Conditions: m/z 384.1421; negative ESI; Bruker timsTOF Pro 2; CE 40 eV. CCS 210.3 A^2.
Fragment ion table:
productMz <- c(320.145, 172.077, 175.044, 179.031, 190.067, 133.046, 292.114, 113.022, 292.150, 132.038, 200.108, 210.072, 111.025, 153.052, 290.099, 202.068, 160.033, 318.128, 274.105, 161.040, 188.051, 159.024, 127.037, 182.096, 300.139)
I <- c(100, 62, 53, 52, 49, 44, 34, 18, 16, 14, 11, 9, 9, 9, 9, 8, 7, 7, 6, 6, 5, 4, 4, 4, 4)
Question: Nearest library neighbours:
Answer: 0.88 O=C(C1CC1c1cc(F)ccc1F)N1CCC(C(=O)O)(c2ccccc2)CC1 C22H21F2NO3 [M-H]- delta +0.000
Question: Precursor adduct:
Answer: [M-H]-
Question: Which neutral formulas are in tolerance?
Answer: C22H21F2NO3 (+1.1 ppm), C10H25ClN9O3P (-3.3 ppm), C12H25FN5O6P (-8.5 ppm), C14H22F3N3O6 (+8.6 ppm); 93 CHNOPSFCl formulas within 10 ppm
Question: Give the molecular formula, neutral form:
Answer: C22H21F2NO3
Question: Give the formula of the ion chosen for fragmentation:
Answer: C22H20F2NO3-
Question: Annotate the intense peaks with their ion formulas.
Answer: 320.145 C21H19FNO-, 179.031 C10H5F2O-, 175.044 C10H6FNO-, 172.077 C11H10NO-, 133.046 C9H6F-
Question: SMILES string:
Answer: c1cccc(C2(C(=O)O)CCN(C(=O)C3CC3c3cccc(F)c3F)CC2)c1
Question: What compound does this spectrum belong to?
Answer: 1-[2-(2,3-difluorophenyl)cyclopropanecarbonyl]-4-phenylpiperidine-4-carboxylic acid
